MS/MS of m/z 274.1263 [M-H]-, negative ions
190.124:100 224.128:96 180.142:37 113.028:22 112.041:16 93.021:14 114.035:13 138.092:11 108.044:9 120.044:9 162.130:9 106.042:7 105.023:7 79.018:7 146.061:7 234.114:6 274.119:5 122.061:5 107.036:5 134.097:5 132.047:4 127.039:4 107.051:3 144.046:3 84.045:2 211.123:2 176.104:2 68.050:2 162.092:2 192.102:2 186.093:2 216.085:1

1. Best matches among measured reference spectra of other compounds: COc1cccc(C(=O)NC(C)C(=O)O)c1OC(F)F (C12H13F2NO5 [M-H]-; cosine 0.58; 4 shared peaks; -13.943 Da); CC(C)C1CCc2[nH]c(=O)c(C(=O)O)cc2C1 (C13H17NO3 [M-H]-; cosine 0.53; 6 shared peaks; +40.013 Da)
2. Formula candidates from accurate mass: C13H19F2NO3 (+1.0 ppm), C8H17N7O4 (-2.3 ppm), C10H20F3NO4 (-3.1 ppm), C16H18FNO2 (+5.2 ppm), C11H16F3N5 (-8.0 ppm); 16 CHNOPSFCl formulas within 10 ppm
3. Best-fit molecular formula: C13H19F2NO3
4. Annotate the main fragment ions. 190.124 C12H16NO-; 180.142 C11H18NO-; 113.028 C5H4FNO-
5. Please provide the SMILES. CC1(C(=O)N2CCCC(CCC(=O)O)C2)CC1(F)F
6. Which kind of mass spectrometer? Bruker timsTOF Pro 2
7. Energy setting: 40 eV
8. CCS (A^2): 179.9
